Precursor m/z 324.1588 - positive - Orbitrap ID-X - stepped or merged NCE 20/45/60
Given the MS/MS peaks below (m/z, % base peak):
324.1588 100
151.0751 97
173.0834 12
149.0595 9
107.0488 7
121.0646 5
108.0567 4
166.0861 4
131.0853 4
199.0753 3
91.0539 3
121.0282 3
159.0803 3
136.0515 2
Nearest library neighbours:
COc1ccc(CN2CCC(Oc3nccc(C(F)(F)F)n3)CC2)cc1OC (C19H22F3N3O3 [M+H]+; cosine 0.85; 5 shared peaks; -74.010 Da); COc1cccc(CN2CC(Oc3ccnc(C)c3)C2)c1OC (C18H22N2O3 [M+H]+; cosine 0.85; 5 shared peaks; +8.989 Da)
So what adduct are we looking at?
[M+H]+
Formula:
C20H21NO3
Peak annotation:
173.0834 C11H11NO+, 151.0751 C9H11O2+, 149.0595 C9H9O2+, 121.0646 C8H9O+, 108.0567 C7H8O+, 107.0488 C7H7O+
List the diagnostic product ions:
121.0646 = methoxybenzyl; 107.0488 = hydroxybenzyl; 91.0539 = benzyl/tropylium
Write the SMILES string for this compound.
COc1ccc(CCc2cc(=O)c3ccccc3n2C)cc1OC
